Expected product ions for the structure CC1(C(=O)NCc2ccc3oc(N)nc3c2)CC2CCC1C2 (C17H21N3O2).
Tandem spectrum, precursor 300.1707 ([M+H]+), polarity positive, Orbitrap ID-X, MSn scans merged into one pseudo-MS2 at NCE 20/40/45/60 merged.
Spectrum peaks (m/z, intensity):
strong (>30%): 147.055 [C8H7N2O+] 300.171 [C17H22N3O2+]
medium (5-30%): 51.023 [C4H3+] 77.038 [C6H5+] 95.049 109.101 [C8H13+] 135.055 [C7H7N2O+] 148.063 [C8H8N2O+]
